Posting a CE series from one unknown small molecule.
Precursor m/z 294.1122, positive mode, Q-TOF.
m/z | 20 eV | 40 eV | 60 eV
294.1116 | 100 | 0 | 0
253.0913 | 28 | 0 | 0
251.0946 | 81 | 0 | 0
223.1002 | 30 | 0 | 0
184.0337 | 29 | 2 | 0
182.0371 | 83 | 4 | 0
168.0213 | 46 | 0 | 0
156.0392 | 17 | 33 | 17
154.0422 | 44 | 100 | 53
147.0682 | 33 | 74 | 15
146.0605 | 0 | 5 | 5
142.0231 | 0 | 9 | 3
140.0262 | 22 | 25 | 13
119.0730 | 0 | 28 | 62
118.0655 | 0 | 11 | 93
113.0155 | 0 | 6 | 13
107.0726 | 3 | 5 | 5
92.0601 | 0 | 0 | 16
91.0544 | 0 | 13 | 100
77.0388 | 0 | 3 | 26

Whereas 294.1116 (C13H17ClN5O+) is the most intense fragment under gentle conditions, 91.0544 (C7H7+) prevails under harsh ones.
{"adduct": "[M+H]+", "fragments": "182.0371 C9H9ClNO+; 168.0213 C8H7ClNO+; 154.0422 C8H9ClN+; 140.0262 C7H7ClN+; 119.0730 C8H9N+; 118.0655 C8H8N+; 113.0155 C6H6Cl+; 91.0544 C7H7+", "formula": "C13H16ClN5O", "smiles": "Cc1ccc(NC(=O)Cn2nnnc2C(C)C)c(Cl)c1", "name": "N-(2-chloro-4-methylphenyl)-2-[5-(propan-2-yl)-1H-1,2,3,4-tetrazol-1-yl]acetamide"}
